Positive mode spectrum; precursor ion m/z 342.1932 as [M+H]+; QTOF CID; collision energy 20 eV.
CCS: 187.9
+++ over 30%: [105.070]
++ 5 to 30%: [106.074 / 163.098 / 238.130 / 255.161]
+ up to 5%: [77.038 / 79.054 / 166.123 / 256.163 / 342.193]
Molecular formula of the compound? C18H23N5O2
Deduced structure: Cc1ccc(CN(CCO)C(=O)Nc2nn(C(C)C)cc2C#N)cc1
